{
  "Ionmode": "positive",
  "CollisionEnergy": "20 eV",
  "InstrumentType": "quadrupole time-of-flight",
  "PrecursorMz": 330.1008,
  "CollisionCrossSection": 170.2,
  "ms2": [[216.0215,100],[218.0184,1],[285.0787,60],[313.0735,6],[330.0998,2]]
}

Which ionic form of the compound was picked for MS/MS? [M+H]+. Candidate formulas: C12H13F2N5O4 (-0.1 ppm), C17H16ClN3O2 (+1.3 ppm), C16H16N3O3P (+1.8 ppm), C14H20Cl2F3N (+3.1 ppm), C15H15ClF3N3 (+8.7 ppm); 61 CHNOPSFCl formulas within 10 ppm. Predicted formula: C17H16ClN3O2. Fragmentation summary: 313.0735 C17H14ClN2O2+; 285.0787 C16H14ClN2O+; 216.0215 C12H7ClNO+. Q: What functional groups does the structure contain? amide, benzene ring, pyridine, pyrrolidine, aryl chloride. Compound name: 1-[2-chloro-5-(pyridin-2-yl)benzoyl]pyrrolidine-2-carboxamide. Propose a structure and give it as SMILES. c1(Cl)ccc(-c2ccccn2)cc1C(=O)N1CCCC1C(N)=O.
